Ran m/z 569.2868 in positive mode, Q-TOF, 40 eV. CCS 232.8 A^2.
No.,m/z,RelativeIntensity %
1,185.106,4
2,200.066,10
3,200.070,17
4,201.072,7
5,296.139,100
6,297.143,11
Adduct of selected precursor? [2M+Na]+. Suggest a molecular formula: C15H19N3O2. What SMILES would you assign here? COc1ccc(NC(=O)CCn2nc(C)cc2C)cc1.
